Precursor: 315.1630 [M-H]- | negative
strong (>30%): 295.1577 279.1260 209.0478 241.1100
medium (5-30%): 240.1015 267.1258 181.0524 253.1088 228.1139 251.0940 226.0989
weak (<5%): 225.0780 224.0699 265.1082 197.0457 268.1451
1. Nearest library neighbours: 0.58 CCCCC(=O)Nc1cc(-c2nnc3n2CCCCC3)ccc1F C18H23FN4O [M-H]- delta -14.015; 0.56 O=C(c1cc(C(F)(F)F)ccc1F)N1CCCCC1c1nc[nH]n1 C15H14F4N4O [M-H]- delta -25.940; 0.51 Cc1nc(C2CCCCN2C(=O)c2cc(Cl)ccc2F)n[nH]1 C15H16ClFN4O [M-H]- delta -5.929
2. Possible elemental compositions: C17H21FN4O (+1.1 ppm), C19H25ClN2 (-1.1 ppm), C14H22F2N4O2 (-2.5 ppm); 26 CHNOPSFCl formulas within 10 ppm
3. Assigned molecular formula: C17H21FN4O
4. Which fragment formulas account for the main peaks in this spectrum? 295.1577 C17H19N4O-; 279.1260 C16H15N4O-; 209.0478 C11H5N4O-
5. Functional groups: amide; aniline nitrogen; benzene ring; pyrrolidine; pyrazole; aryl fluoride
6. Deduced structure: C(C)(C)c1cc(C(=O)Nc2c(F)cccc2N2CCCC2)n[nH]1
7. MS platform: Bruker timsTOF Pro 2
8. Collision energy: 40 eV
9. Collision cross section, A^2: 179.9
